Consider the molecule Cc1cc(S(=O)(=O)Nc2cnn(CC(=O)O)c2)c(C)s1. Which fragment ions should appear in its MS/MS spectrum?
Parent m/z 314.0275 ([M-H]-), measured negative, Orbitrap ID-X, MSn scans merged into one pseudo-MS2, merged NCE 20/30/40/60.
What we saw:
over 30% | 63.9624, 111.0274, 270.0374
5 to 30% | 96.0568, 110.0197, 174.9891
up to 5% | 56.9803, 160.0185, 206.0755, 314.0273
